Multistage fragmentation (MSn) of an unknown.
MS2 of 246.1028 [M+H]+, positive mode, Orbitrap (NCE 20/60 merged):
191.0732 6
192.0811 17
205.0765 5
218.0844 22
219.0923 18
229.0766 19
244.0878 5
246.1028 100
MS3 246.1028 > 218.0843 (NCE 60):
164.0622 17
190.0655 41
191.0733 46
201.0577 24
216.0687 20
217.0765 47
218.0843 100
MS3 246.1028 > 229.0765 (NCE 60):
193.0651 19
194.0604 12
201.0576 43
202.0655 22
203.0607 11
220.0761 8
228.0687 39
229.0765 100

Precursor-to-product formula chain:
C16H12N3+ -(CH2N)-> C15H10N2+
C16H12N3+ -(H3N)-> C16H9N2+
Question: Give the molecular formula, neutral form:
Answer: C16H11N3
Question: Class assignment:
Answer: Indoles
Question: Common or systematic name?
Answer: Paprotrain
Question: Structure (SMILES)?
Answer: N#CC(=Cc1cccnc1)c1c[nH]c2ccccc12
